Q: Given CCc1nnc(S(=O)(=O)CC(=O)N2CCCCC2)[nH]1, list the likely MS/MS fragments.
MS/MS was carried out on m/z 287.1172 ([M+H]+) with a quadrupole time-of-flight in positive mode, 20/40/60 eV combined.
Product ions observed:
m/z 70.0660, int 52
m/z 84.0815, int 132
m/z 86.0972, int 633
m/z 98.0720, int 218
m/z 98.0967, int 38
m/z 112.0765, int 46
m/z 127.0997, int 37
m/z 144.1027, int 34
m/z 160.0182, int 368
m/z 178.0294, int 40
m/z 202.0286, int 553
m/z 287.1180, int 999
Ion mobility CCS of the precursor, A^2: 165.0
